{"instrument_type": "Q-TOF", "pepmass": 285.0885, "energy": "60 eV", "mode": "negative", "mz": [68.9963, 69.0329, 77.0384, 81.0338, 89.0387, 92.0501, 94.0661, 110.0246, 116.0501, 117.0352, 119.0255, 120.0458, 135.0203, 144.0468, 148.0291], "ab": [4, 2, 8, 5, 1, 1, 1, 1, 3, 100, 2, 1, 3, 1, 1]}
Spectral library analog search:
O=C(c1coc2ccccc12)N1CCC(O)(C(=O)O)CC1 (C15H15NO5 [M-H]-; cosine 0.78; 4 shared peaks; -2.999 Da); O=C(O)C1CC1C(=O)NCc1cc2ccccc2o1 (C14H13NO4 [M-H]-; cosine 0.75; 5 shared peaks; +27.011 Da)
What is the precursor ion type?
[M-H]-
Candidate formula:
C15H14N2O4
Formula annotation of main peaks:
81.0338 C5H5O-; 77.0384 C6H5-; 68.9963 C3HO2-
Structure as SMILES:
c1(-c2ccccc2)nc(C(=O)N(CC(=O)O)C2CC2)co1
